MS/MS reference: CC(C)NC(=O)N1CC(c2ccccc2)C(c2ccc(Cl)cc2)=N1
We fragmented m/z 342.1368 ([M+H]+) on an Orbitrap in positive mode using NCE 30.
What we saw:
strong (>30%): 138.010 [C7H5ClN+] 146.060 [C9H8NO+] 283.063 [C16H12ClN2O+] 300.090 [C16H15ClN3O+]
medium (5-30%): 257.084 [C15H14ClN2+] 342.136 [C19H21ClN3O+]
weak (<5%): 228.057 [C14H11ClN+] 299.131
